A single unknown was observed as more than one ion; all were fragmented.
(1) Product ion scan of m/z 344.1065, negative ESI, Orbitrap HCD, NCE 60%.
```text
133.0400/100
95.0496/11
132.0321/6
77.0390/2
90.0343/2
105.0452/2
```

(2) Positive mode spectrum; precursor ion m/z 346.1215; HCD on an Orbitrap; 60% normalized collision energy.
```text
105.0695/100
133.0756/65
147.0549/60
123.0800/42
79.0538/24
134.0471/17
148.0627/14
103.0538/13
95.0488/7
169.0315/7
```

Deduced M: 345.1138 from 344.1065 as [M-H]-, 345.1142 from 346.1215 as [M+H]+.
Empirical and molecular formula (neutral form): C17H19N3O3S. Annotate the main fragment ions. from the [M+H]+ precursor, 148.0627 C8H8N2O+, 147.0549 C8H7N2O+, 134.0471 C7H6N2O+, 133.0756 C8H9N2+, 105.0695 C8H9+. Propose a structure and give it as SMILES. Cc1ccc(S(=O)(=O)NCCn2cc(-c3ccco3)cn2)cc1C.
